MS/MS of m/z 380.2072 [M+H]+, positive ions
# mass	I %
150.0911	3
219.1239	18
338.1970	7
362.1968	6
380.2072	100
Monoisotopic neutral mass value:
379.2008
Formulas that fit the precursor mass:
C13H29N7O4S (-0.7 ppm), C21H25N5O2 (-2.4 ppm), C21H30FNO2S (+4.7 ppm); 24 CHNOPSFCl formulas within 5 ppm
Write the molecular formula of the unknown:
C21H25N5O2
Count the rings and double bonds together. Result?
12
Can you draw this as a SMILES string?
CC(=O)c1ccc(N2CCN(C(=O)c3cc(N4CCCC4)ncn3)CC2)cc1
Instrument:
Orbitrap ID-X
Collision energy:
20% (normalized)
